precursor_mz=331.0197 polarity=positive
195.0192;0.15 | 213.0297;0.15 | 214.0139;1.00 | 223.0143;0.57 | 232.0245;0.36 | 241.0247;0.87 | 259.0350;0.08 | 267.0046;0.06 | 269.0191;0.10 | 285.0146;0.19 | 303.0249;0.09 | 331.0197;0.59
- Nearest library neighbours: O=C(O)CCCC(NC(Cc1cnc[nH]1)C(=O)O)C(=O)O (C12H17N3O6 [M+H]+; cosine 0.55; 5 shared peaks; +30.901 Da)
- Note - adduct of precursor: [M+H]+
- Best-fit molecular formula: C14H6N2O8
- Assign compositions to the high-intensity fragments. 303.0249 C13H7N2O7+; 285.0146 C13H5N2O6+; 269.0191 C13H5N2O5+; 241.0247 C12H5N2O4+; 223.0143 C12H3N2O3+; 214.0139 C11H4NO4+; 213.0297 C11H5N2O3+; 195.0192 C11H3N2O2+
- What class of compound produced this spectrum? Organoheterocyclic compounds > Quinolines and derivatives > Pyrroloquinolines
- Enter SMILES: O=C(O)c1cc(C(=O)O)c2c(n1)C(=O)C(=O)c1cc(C(=O)O)[nH]c1-2
- Identify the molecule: pyrroloquinoline quinone
- From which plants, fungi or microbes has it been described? Theonella swinhoei
- Instrument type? Orbitrap ID-X
- CE: stepped or merged NCE 20/45/60
